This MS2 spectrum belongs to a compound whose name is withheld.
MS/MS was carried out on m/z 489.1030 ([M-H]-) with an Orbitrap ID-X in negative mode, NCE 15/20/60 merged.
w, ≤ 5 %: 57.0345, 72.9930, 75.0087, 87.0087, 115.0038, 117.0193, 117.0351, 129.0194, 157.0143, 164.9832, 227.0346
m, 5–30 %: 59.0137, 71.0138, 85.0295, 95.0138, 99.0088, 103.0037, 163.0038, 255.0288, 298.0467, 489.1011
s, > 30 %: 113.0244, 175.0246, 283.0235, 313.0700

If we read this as [M-H]-, the neutral should be 489.1030 + 1.0073 = 490.1103 Da.
Mass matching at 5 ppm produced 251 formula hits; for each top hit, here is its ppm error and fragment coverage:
C21H23F4N2O3PS -0.1 ppm, 100%
C22H17F3N4O6 +0.5 ppm, 100%
C23H22O12 -1.7 ppm, 100%
Coverage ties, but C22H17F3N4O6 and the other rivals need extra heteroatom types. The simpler C23H22O12 is right (-1.7 ppm; RDBE 13).
Annotated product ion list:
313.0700 C17H13O6-, loss of an anhydro-hexuronic acid (C6H8O6)
298.0467 C16H10O6-, loss of C7H11O6
175.0246 C6H7O6-, loss of C17H14O6; glucuronate minus water
113.0244 C5H5O3-, loss of C18H16O9; hexuronic-acid or hexose ring fragment
99.0088 C4H3O3-, loss of C19H18O9
95.0138 C5H3O2-, loss of C18H18O10
85.0295 C4H5O2-, loss of C19H16O10
71.0138 C3H3O2-, loss of C20H18O10
59.0137 C2H3O2-, loss of C21H18O10; acetate or sugar cross-ring ion
Fragment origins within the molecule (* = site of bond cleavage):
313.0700 *Oc1cc2oc(-c3ccc(OC)cc3)cc(=O)c2c(O)c1OC
175.0246 *C1OC(C(=O)O)C(O)C(O)C1O
Conclusion: Comanthoside B, C23H22O12, COc1ccc(-c2cc(=O)c3c(O)c(OC)c(OC4OC(C(=O)O)C(O)C(O)C4O)cc3o2)cc1.
Classify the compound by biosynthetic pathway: Shikimates and Phenylpropanoids; Flavonoids
